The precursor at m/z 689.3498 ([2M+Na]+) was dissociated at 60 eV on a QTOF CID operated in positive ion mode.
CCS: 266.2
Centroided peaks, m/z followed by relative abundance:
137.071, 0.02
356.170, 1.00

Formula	C16H23N5O3
Fragments	356.170 C16H23N5NaO3+
Rdbe	8
Smiles	CCCn1cc(C(=O)N2CCOCC2c2nnc(C(C)C)o2)cn1
